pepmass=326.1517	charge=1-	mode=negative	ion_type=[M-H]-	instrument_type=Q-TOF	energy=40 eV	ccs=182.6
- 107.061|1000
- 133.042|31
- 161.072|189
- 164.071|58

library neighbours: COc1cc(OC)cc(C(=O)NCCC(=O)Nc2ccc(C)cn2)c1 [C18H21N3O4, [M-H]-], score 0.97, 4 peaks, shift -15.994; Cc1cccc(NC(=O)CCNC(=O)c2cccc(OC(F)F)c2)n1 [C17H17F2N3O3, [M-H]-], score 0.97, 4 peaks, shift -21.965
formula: C18H21N3O3
smiles: c1cc(C)c(OC)cc1C(=O)NCCC(=O)Nc1ccc(C)cn1
